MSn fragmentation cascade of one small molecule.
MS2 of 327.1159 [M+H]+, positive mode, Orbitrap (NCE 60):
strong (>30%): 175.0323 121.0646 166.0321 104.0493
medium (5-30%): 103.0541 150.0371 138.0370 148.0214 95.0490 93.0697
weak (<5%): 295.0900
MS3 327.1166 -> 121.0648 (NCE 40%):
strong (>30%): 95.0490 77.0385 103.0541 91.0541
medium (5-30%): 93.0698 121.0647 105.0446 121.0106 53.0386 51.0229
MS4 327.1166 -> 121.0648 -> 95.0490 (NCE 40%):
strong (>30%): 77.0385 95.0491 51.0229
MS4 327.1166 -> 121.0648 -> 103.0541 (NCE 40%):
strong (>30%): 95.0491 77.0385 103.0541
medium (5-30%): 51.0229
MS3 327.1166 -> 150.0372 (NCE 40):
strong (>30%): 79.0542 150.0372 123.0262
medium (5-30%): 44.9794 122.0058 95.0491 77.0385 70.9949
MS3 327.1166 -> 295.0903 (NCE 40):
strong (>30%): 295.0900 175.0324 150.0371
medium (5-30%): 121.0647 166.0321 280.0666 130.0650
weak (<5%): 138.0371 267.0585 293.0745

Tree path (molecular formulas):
C18H19N2O2S+ -(C10H10N2OS)-> C8H9O+ -(C2H2)-> C6H7O+
C18H19N2O2S+ -(C10H10N2OS)-> C8H9O+ -(H2O)-> C8H7+
C18H19N2O2S+ -(CH4O)-> C17H15N2OS+
Write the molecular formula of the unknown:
C18H18N2O2S
Any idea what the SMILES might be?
COCCc1ccc(Oc2ncnc3sc4c(c23)CCC4)cc1
